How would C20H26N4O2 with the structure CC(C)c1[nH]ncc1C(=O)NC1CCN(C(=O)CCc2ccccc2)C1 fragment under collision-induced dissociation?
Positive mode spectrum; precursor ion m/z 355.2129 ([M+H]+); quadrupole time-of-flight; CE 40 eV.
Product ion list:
tall (30-100%) at m/z 137.071 [C7H9N2O+].
medium (5-30%) at m/z 87.092 [C4H11N2+], 105.070 [C8H9+], 119.061 [C7H7N2+].
short (0-5%) at m/z 70.065 [C4H8N+], 109.040 [C5H5N2O+], 109.076 [C6H9N2+], 219.150 [C13H19N2O+].
Collision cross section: 187.9
